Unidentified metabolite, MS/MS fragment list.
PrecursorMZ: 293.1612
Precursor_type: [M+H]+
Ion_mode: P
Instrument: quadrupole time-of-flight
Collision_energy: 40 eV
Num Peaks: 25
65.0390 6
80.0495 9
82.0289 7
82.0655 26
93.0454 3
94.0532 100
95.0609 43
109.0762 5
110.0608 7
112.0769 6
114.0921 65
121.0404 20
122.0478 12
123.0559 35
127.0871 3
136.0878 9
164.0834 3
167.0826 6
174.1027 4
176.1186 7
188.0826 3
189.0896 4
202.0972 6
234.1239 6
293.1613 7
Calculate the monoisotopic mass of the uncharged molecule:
292.1535
Peak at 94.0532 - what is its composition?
C5H6N2+
Give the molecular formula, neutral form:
C14H20N4O3
Sum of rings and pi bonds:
7
Give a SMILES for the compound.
CNC(=O)C1(COC)CCCN1C(=O)c1cnnc(C)c1
